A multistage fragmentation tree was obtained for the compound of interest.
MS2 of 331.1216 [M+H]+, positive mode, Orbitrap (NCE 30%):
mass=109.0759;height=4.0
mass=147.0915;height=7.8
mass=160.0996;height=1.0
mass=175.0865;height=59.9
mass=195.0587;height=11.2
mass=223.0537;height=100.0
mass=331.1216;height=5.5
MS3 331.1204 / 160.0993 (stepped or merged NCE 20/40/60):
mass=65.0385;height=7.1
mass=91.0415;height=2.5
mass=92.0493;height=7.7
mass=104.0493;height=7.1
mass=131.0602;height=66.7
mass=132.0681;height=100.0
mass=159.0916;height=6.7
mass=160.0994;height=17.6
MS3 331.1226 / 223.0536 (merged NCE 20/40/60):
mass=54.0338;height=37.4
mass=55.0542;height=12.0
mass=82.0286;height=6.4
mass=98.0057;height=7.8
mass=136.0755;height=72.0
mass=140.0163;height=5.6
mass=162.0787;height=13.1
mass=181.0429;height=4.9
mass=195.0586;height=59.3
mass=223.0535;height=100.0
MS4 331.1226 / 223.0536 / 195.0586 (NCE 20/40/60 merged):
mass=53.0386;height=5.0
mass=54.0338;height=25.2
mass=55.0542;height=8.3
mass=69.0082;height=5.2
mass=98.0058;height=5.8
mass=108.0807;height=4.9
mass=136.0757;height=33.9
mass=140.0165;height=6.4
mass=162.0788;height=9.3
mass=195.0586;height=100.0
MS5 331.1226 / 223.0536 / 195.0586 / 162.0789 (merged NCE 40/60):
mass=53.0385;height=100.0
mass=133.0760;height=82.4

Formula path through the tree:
C16H19N4O2S+, minus C6H7N2O2S gives C10H12N2+
C16H19N4O2S+, minus C6H8N2 gives C10H11N2O2S+, minus CO gives C9H11N2OS+, minus HS gives C9H10N2O+
1. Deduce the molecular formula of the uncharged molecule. C16H18N4O2S
2. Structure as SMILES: Cc1nc2n(c(=O)c1C)C(CC(=O)NCc1ccccn1)CS2
